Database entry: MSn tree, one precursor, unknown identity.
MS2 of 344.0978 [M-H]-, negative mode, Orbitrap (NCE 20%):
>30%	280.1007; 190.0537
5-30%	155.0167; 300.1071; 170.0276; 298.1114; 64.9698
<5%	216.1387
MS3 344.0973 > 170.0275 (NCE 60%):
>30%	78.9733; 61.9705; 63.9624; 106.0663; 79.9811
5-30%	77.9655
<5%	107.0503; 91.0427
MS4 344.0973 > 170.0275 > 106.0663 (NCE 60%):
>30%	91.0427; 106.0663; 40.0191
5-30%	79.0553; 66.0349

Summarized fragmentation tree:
C15H19FNO5S- -(C8H11FO3)-> C7H8NO2S-
Top-ranked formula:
C15H20FNO5S
SMILES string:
OC(=O)c1cc(C)cc(S(=O)(=O)NCC2CCOCC2C)c1F
